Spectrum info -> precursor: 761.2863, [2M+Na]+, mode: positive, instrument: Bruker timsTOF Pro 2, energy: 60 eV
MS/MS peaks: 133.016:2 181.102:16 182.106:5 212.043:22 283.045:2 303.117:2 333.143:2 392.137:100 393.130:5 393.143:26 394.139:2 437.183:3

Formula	C23H19N3O2
Precursor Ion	C46H38N6NaO4+
Fragments	392.137 C23H19N3NaO2+, 212.043 C9H7N3NaO2+, 181.102 C14H13+
Smiles	CC(NC(=O)c1n[nH]c(=O)c2ccccc12)(c1ccccc1)c1ccccc1
